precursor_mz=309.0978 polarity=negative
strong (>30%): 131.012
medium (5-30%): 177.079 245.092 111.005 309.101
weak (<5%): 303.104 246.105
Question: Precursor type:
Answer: [M-H]-
Question: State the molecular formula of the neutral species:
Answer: C14H13F3N4O
Question: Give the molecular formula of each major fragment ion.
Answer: 177.079 C8H9N4O-, 131.012 C6H2F3-, 111.005 C6HF2-
Question: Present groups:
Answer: amide; benzene ring; aryl fluoride
Question: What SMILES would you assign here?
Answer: Cc1nnc(CNC(=O)c2cc(F)c(F)cc2F)n1C1CC1
Question: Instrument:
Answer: Bruker timsTOF Pro 2
Question: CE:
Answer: 20 eV
Question: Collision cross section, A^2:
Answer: 167.5
